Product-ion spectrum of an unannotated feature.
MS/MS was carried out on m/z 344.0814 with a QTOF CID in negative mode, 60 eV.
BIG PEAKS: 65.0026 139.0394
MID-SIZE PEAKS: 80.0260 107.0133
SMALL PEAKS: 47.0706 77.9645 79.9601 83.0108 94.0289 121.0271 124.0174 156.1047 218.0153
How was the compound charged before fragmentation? [M-H]-
Which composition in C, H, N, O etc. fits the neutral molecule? C14H19NO7S
Which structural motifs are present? carboxylic acid; ester; methoxy; sulfonamide; piperidine; furan
Structure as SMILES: COC(=O)c1cc(S(=O)(=O)N2CCCCC2(C)C(=O)O)oc1C
